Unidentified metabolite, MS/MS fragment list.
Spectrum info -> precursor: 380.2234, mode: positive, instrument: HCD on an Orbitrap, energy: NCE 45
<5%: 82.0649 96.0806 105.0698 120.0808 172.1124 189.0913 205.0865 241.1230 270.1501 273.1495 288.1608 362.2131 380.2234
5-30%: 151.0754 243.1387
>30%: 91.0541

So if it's [M+H]+, the molecule itself is 380.2234 - 1.0073 = 379.2161 Da.
5 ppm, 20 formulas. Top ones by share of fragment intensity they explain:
C21H30FNO4 +0.6 ppm, 98%
C14H30FN7O2S -1.2 ppm, 96%
C17H29N7OS +1.8 ppm, 96%
C24H29NO3 +3.6 ppm, 100%
C14H27F2N7O3 +4.7 ppm, 99%
Tie-break: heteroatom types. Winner C24H29NO3 (+3.6 ppm, RDBE 11); runner-up C14H27F2N7O3 needs more element kinds.
So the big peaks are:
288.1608 C17H22NO3+, loss of toluene (C7H8)
243.1387 C16H19O2+, loss of C8H11NO
172.1124 C12H14N+, loss of C12H16O3
151.0754 C9H11O2+, loss of C15H19NO
91.0541 C7H7+, loss of C17H23NO3; benzyl/tropylium
What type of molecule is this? Benzylpiperidines
Record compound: donepezil [C24H29NO3] COc1cc2c(cc1OC)C(=O)C(CC1CCN(Cc3ccccc3)CC1)C2
